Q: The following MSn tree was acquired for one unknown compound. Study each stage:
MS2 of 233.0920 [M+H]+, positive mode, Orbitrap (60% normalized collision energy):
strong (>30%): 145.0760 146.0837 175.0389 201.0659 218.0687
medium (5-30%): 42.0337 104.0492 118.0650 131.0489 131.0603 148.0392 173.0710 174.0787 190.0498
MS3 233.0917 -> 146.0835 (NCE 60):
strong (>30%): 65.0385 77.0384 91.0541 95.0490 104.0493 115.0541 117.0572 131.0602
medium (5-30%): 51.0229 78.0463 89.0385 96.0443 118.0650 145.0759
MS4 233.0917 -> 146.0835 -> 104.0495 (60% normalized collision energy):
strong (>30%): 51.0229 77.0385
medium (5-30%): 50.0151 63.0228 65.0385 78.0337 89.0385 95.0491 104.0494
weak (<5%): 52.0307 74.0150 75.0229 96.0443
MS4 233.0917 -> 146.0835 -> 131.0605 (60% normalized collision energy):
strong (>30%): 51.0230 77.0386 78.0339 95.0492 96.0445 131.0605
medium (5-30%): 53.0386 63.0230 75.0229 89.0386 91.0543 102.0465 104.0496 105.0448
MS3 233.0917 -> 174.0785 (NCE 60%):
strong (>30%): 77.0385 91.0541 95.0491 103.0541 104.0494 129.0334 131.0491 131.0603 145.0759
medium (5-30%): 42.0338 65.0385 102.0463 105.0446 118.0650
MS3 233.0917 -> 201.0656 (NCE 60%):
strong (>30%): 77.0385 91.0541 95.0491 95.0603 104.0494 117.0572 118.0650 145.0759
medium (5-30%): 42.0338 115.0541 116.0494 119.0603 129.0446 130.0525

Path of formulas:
C12H13N2O3+ -(C3H3O3)-> C9H10N2+ -(C2H4N)-> C7H6N+
C12H13N2O3+ -(C3H3O3)-> C9H10N2+ -(CH3)-> C8H7N2+
C12H13N2O3+ -(C2H3O2)-> C10H10N2O+
C12H13N2O3+ -(CH4O)-> C11H9N2O2+
Which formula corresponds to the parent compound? C12H12N2O3. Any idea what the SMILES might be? COc1ccc(C(=O)O)cc1-c1ccn(C)n1. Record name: 4-methoxy-3-(1-methyl-1H-pyrazol-3-yl)benzoic acid.
